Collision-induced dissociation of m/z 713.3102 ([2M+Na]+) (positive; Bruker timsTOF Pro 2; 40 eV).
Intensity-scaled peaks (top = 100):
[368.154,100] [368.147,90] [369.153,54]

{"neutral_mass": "345.1601", "formula": "C17H20FN5O2"}
